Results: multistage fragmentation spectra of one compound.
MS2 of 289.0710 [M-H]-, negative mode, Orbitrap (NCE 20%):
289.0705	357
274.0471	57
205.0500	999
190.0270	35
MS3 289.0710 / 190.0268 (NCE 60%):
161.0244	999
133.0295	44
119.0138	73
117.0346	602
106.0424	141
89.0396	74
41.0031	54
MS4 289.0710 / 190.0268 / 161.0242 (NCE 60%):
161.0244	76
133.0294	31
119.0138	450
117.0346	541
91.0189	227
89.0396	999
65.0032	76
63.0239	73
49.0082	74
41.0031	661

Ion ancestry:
C15H13O6-, minus C5H7O2 gives C10H6O4-, minus CHO gives C9H5O3-
FORMULA	C15H14O6
SMILES	COc1cc(O)cc2cc3c(c(O)c12)C(=O)CC(C)(O)O3
NAME	O8-Demethylfonsecin B
MAIN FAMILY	Trichocomaceae
